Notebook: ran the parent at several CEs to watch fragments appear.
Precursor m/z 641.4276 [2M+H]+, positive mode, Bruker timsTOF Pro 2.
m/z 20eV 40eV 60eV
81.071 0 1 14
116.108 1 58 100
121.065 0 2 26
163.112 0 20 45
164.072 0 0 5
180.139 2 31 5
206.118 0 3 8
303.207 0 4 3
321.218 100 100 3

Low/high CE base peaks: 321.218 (C18H29N2O3+) / 116.108 (C6H14NO+).
Q: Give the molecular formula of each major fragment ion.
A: 321.218 C18H29N2O3+; 180.139 C11H18NO+; 163.112 C11H15O+; 121.065 C8H9O+; 116.108 C6H14NO+; 81.071 C6H9+
Q: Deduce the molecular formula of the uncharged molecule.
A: C18H28N2O3
Q: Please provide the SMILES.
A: CC(C)Oc1ccc(CCNC(=O)NC2CCC(CO)C2)cc1
